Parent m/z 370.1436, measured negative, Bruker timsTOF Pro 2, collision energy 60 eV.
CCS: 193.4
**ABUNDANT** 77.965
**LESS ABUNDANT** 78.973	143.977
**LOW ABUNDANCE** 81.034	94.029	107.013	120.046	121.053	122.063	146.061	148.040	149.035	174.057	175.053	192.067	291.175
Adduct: [M-H]-
Formula: C16H25N3O5S
Smiles: COC1CC(CN2CCCC2)N(C(=O)c2cc(S(N)(=O)=O)oc2C)C1
